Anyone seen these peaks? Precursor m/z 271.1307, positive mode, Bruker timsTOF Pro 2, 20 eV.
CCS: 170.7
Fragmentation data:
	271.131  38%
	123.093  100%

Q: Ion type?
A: [M+H]+
Q: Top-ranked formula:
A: C13H14N6O
Q: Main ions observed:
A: 123.093 C7H11N2+
Q: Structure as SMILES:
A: Cc1n[nH]c(C)c1C(C)c1nc(-c2cnccn2)no1
